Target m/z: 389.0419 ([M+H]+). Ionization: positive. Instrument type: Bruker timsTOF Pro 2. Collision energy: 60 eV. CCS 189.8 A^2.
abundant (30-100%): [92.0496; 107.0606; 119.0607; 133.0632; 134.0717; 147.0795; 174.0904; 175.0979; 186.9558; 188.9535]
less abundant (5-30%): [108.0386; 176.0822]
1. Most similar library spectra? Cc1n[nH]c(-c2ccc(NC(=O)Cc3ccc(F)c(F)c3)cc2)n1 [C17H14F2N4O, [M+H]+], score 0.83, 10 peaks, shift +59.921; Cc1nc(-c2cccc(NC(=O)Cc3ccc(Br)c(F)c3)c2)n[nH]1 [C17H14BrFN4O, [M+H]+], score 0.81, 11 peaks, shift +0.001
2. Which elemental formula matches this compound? C17H14BrFN4O
3. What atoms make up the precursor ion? C17H15BrFN4O+
4. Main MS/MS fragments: 186.9558 C7H5BrF+, 175.0979 C9H11N4+, 92.0496 C6H6N+
5. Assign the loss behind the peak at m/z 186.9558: C10H10N4O
6. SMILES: Cc1n[nH]c(-c2ccc(NC(=O)Cc3cc(F)ccc3Br)cc2)n1
7. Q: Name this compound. 2-(2-bromo-5-fluorophenyl)-N-[4-(3-methyl-1H-1,2,4-triazol-5-yl)phenyl]acetamide
